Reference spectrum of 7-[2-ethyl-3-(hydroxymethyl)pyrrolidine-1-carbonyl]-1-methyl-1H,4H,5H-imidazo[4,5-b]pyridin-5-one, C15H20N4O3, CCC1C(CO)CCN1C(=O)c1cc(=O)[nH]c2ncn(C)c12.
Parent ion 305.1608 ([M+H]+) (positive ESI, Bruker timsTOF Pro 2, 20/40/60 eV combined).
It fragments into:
    [305.1613, 1.00] "C15H21N4O3+"
    [149.0586, 0.24]
    [148.0509, 0.22] "C7H6N3O+"
    [178.0617, 0.08] "C8H8N3O2+"
    [121.0640, 0.07] "C8H9O+"
    [205.0722, 0.07] "C9H9N4O2+"
    [176.0459, 0.06] "C8H6N3O2+"
    [132.0562, 0.05] "C7H6N3+"
    [120.0564, 0.03] "C6H6N3+"
    [81.0451, 0.03]
    [245.1033, 0.03] "C12H13N4O2+"
    [162.0661, 0.03]
    [163.0745, 0.02]
Ion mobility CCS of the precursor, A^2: 173.4
